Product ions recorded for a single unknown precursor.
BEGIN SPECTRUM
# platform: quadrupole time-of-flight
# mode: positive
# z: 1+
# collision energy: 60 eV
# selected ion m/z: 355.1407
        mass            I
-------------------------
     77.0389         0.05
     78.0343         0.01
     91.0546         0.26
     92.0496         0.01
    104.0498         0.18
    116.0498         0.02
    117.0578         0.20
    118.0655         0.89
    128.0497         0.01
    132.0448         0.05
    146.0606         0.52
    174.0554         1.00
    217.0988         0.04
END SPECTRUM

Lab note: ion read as [M+H]+, so M = 355.1407 - 1.0073 = 354.1334 Da.
Note: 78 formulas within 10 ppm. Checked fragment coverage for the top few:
C11H18N10O2S -0.2 ppm, 100%
C15H19FN4O5 -1.5 ppm, 100%
C18H18N4O4 +1.7 ppm, 100%
Parsimony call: C18H18N4O4 (+1.7 ppm, RDBE 12) beats C11H18N10O2S, which covers the fragments equally but needs more heteroatom kinds.
My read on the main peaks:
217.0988 C12H13N2O2+, loss of C6H6N2O2
174.0554 C10H8NO2+, loss of C8H11N3O2
146.0606 C9H8NO+, loss of C9H11N3O3
132.0448 C8H6NO+, loss of C10H13N3O3
118.0655 C8H8N+, loss of C10H11N3O4
117.0578 C8H7N+, loss of C10H12N3O4
104.0498 C7H6N+, loss of C11H13N3O4
91.0546 C7H7+, loss of C11H12N4O4; benzyl/tropylium
77.0389 C6H5+, loss of C12H14N4O4; phenyl
Assign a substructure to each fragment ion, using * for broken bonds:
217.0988 *CCNC(=O)c1ccc2c(c1)CCC(=O)N2
174.0554 *C(=O)c1ccc2c(c1)CCC(=O)N2
146.0606 *c1ccc2c(c1)CCC(=O)N2
118.0655 *CCNc1ccccc1*
Record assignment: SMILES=O=C1CCc2cc(C(=O)NCCNc3ccccc3[N+](=O)[O-])ccc2N1; formula=C18H18N4O4
Be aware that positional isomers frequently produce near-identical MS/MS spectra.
